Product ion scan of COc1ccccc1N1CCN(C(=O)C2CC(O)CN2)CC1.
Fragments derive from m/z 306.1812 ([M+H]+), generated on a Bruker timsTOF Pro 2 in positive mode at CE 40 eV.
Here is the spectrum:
- ABUNDANT [30-100%]: 86.060 [C4H8NO+] / 193.134 [C11H17N2O+] / 150.092 [C9H12NO+] / 68.050 [C4H6N+]
- LESS ABUNDANT [5-30%]: 120.045 [C7H6NO+] / 121.052 [C7H7NO+] / 118.065 [C8H8N+]
- LOW ABUNDANCE [0-5%]: 191.118 [C11H15N2O+] / 148.076 [C9H10NO+] / 136.075 [C8H10NO+]
CCS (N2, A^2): 177.8
